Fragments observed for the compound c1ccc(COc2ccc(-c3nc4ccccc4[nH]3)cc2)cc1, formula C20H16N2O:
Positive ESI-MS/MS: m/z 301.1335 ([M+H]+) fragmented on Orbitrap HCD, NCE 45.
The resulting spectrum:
| m/z | rel. int. |
|---|---|
| 91.054 | 18 |
| 182.084 | 41 |
| 210.079 | 100 |
| 301.134 | 8 |
